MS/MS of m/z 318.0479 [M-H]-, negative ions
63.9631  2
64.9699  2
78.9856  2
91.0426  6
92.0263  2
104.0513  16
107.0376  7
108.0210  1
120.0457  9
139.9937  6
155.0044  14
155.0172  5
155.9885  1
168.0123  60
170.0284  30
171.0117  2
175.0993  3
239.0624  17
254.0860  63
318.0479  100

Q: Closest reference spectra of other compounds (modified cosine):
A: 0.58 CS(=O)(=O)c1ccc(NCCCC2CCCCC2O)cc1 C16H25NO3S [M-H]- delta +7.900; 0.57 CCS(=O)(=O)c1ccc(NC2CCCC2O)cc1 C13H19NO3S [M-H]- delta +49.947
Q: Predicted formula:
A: C12H17NO5S2
Q: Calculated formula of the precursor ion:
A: C12H16NO5S2-
Q: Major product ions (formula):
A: 239.0624 C11H13NO3S-, 170.0284 C7H8NO2S-, 168.0123 C7H6NO2S-, 155.0172 C7H7O2S-, 155.0044 C6H5NO2S-, 139.9937 C6H4O2S-
Q: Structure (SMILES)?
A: CS(=O)(=O)c1ccc(S(=O)(=O)NCC2CCCO2)cc1
Q: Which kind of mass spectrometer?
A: Bruker timsTOF Pro 2
Q: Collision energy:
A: stepped 20/40/60 eV
Q: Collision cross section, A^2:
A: 173.6
